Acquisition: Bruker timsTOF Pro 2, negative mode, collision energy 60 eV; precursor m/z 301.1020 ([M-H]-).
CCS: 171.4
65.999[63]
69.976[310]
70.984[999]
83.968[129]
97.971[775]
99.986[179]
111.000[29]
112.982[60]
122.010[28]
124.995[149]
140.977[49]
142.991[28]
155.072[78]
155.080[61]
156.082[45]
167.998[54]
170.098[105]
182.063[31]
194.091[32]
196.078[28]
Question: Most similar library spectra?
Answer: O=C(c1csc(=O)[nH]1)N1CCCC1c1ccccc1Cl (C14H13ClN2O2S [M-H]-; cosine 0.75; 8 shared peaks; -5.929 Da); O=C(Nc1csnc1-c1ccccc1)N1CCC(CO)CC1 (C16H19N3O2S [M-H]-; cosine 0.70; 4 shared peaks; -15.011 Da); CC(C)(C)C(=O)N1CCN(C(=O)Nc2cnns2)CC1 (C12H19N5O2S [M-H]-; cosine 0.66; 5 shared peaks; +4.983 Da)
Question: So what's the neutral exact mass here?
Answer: 302.1089
Question: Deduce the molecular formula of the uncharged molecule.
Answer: C16H18N2O2S
Question: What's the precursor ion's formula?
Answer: C16H17N2O2S-
Question: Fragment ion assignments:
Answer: 97.971 C3NOS-, 70.984 C2HNS-, 69.976 C2NS-
Question: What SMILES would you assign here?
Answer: Cc1cccc(C2CCCN2C(=O)c2csc(=O)[nH]2)c1C
